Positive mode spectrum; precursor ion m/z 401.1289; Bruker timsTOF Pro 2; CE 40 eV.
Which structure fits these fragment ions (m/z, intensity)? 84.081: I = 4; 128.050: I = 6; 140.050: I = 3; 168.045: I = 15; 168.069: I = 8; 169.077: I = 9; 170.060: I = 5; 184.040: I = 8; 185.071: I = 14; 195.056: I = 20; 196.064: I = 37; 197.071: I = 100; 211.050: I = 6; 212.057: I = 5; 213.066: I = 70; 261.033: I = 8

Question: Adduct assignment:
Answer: [M+H]+
Question: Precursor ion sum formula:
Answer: C19H21N4O4S+
Question: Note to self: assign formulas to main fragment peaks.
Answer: 261.033 C12H9N2O3S+, 197.071 C12H9N2O+, 195.056 C12H7N2O+, 169.077 C11H9N2+, 84.081 C5H10N+
Question: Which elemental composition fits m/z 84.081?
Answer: C5H10N+
Question: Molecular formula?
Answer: C19H20N4O4S
Question: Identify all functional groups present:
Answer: lactam, sulfonamide, benzene ring, pyridine, piperazine
Question: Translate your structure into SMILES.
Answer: CC(C)C1C(=O)NCCN1S(=O)(=O)c1cnc2onc(-c3ccccc3)c2c1
